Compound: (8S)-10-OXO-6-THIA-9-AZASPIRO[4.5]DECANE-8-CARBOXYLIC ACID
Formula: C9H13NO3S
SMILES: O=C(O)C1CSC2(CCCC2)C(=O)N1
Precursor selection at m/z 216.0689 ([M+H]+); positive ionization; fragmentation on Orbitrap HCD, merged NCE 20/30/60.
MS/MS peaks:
Dominant [over 30%]: 171.047 [C8H11O2S+], 188.074 [C8H14NO2S+]
Intermediate [5 to 30%]: 55.018 [C3H3O+], 58.995 [C2H3S+], 65.038 [C5H5+], 67.054 [C5H7+], 84.081 [C5H10N+], 99.026 [C5H7S+], 125.042 [C7H9S+], 142.068 [C7H12NS+], 198.058 [C9H12NO2S+], 216.069 [C9H14NO3S+]
